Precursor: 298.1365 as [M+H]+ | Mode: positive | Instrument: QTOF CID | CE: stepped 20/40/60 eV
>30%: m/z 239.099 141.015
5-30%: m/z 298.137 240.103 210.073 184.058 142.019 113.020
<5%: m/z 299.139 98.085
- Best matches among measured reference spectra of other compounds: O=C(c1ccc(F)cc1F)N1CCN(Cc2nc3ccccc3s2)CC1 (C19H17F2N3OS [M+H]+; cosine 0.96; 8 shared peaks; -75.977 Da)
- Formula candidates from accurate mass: C14H17F2N3O2 (+1.1 ppm), C9H15N9O3 (-1.9 ppm), C7H14F3N9O (+6.3 ppm); 23 CHNOPSFCl formulas within 10 ppm
- Best-fit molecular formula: C14H17F2N3O2
- Top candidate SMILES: NC(=O)CCN1CCN(C(=O)c2ccc(F)cc2F)CC1
